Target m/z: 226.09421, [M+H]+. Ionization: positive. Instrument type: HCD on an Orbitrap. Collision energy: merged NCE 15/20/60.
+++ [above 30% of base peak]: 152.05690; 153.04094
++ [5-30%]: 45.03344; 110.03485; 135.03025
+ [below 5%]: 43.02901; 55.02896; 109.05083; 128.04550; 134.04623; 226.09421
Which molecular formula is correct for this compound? C8H11N5O3
Assigned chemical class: Purines and purine derivatives
Record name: acyclovir
Structure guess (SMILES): Nc1nc(=O)c2ncn(COCCO)c2[nH]1
Organism(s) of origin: Epicoccum nigrum
